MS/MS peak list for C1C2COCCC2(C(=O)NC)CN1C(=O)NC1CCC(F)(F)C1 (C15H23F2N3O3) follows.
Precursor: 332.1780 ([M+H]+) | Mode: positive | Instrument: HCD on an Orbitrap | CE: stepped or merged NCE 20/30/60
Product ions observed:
44.049 = 30; 56.049 = 29; 67.054 = 58; 68.049 = 58; 69.070 = 25; 79.054 = 50; 81.070 = 52; 82.065 = 161; 85.044 = 30; 94.065 = 45; 96.080 = 27; 97.064 = 257; 108.080 = 69; 126.091 = 943; 154.086 = 42; 167.118 = 29; 183.113 = 452; 185.128 = 999; 211.108 = 266; 332.178 = 170
